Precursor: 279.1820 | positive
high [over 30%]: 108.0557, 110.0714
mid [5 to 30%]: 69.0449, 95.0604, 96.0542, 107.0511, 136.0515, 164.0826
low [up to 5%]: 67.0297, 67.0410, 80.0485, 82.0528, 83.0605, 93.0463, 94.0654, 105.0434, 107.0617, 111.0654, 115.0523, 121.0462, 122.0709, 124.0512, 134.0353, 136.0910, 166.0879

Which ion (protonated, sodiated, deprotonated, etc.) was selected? [M+H]+. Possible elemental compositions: C14H22N4O2 (+1.6 ppm), C11H23FN4O3 (-2.5 ppm), C12H27N2O3P (-4.3 ppm), C9H23ClN8 (+4.7 ppm), C13H27ClN2O2 (-5.0 ppm); 7 CHNOPSFCl formulas within 10 ppm. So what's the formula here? C14H22N4O2. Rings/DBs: 6. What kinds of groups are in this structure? amide; lactam; pyrazole. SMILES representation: Cn1cc(N2CCC(NC(=O)CC(C)(C)C)C2=O)cn1. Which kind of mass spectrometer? Bruker timsTOF Pro 2. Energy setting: 60 eV. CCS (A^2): 169.6.
